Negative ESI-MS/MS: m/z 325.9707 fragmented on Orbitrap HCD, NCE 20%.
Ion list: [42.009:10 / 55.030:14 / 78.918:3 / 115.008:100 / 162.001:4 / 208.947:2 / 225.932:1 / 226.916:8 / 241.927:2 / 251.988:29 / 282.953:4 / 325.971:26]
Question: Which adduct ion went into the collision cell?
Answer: [M-H]-
Question: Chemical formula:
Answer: C10H10BrN5OS
Question: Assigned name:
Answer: N-(3-bromophenyl)-2-[(1-methyl-1H-tetraazol-5-yl)sulfanyl]acetamide
Question: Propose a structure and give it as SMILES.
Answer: Cn1nnnc1SCC(=O)Nc1cccc(Br)c1
